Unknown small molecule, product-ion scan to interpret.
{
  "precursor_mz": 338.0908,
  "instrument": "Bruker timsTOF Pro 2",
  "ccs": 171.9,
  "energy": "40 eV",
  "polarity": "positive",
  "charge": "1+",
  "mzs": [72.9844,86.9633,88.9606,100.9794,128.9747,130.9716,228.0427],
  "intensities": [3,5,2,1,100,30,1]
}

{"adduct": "[M+H]+", "formula": "C15H16ClN3O4", "smiles": "CC1OCCN(C(=O)c2ccoc2Cl)C1c1nc(C2CC2)no1"}
